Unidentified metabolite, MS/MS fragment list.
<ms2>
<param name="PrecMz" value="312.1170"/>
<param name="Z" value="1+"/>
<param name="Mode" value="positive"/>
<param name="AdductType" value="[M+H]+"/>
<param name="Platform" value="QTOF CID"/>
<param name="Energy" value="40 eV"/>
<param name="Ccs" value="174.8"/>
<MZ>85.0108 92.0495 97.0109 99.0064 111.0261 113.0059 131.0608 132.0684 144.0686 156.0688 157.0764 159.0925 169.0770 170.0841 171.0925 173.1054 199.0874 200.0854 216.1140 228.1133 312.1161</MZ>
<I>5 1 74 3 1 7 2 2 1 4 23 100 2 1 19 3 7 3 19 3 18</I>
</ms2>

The [M+H]+ assignment implies a neutral mass of 312.1170 - 1.0073 = 311.1097 Da.
40 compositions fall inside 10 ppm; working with C17H17N3OS (+1.6 ppm; RDBE 11).
Peak-by-peak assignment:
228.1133 C13H14N3O+, loss of C4H4S
216.1140 C12H14N3O+, loss of C5H4S
199.0874 C12H11N2O+, loss of C5H7NS
171.0925 C11H11N2+, loss of C6H7NOS
159.0925 C10H11N2+, loss of C7H7NOS
157.0764 C10H9N2+, loss of C7H9NOS
156.0688 C10H8N2+, loss of C7H10NOS
97.0109 C5H5S+, loss of C12H13N3O
85.0108 C4H5S+, loss of C13H13N3O
Possible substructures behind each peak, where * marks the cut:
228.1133 *CNC(=O)Cn1c(C2CC2)nc2ccccc21
216.1140 *NC(=O)Cn1c(C2CC2)nc2ccccc21
199.0874 *C(=O)Cn1c(C2CC2)nc2ccccc21
171.0925 *Cn1c(C2CC2)nc2ccccc21
Correct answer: O=C(Cn1c(C2CC2)nc2ccccc21)NCc1ccsc1 with formula C17H17N3OS
